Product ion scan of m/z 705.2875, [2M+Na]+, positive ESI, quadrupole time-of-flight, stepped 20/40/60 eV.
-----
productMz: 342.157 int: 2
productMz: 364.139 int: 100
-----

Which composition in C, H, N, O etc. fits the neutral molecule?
C17H19N5O3
Precursor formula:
C34H38N10NaO6+
Note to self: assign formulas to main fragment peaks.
364.139 C17H19N5NaO3+
